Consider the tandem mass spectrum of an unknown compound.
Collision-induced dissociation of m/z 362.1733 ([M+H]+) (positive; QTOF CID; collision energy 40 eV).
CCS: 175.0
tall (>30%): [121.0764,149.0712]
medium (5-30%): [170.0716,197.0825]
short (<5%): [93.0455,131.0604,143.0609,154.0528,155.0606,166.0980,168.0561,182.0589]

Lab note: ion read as [M+H]+, so M = 362.1733 - 1.0073 = 361.1660 Da.
The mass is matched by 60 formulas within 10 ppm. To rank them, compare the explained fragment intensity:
C16H20FN7O2 -0.6 ppm, 100%
C17H28ClNO5 +1.2 ppm, 100%
C19H19N7O +2.5 ppm, 100%
Rather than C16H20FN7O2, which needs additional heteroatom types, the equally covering C19H19N7O is selected (+2.5 ppm, RDBE 14).
Identify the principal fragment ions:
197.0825 C11H9N4+, loss of C8H11N3O
149.0712 C8H9N2O+, loss of C11H11N5
121.0764 C7H9N2+, loss of C12H11N5O
Give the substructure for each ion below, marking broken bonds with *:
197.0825 *c1n[nH]c2c1c(-c1ccccc1)nn2C
149.0712 *C(=O)CCc1ccnc(C)n1
121.0764 *CCc1ccnc(C)n1
So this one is N-{6-methyl-4-phenyl-1H,6H-[1,2]diazolo[3,4-c]pyrazol-3-yl}-3-(2-methylpyrimidin-4-yl)propanamide, C19H19N7O, with SMILES Cc1nccc(CCC(=O)Nc2n[nH]c3c2c(-c2ccccc2)nn3C)n1.
